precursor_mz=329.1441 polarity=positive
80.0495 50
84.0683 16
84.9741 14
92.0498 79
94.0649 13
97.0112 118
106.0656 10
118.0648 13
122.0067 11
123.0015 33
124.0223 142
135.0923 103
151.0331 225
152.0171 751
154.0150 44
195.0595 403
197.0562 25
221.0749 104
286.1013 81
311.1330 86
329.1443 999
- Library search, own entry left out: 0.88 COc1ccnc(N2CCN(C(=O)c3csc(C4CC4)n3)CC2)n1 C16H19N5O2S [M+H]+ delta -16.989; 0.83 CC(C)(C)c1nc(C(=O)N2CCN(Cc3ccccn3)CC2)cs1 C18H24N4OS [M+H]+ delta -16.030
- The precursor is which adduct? [M+H]+
- Exact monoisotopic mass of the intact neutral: 328.1358
- Write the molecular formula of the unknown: C17H20N4OS
- Composition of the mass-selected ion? C17H21N4OS+
- Fragment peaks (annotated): 221.0749 C11H13N2OS+; 195.0595 C9H11N2OS+; 152.0171 C7H6NOS+; 151.0331 C7H7N2S+; 124.0223 C6H6NS+
- Structural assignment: O=C(c1csc(C2CC2)n1)N1CCN(Cc2ccccn2)CC1
- Instrument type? Bruker timsTOF Pro 2
- Which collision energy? 20/40/60 eV combined
- CCS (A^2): 183.0
